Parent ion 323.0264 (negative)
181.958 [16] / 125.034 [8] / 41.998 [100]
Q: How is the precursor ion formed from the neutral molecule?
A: [M-H]-
Q: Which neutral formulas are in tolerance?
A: C14H13ClN2O3S (+0.4 ppm), C20H5FN2O2 (+0.5 ppm), C12H15ClF2N2S2 (+1.1 ppm), C8H16F3N2O2PS2 (-1.9 ppm); 57 CHNOPSFCl formulas within 5 ppm
Q: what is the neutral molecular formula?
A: C14H13ClN2O3S
Q: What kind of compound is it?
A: 1-benzothiophenes
Q: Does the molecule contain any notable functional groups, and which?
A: amide, methoxy, benzene ring, thiophene, aryl chloride
Q: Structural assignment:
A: COc1ccc2c(Cl)c(C(=O)NNC(=O)C3CC3)sc2c1
Q: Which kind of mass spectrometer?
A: Orbitrap ID-X
Q: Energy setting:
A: NCE 60%
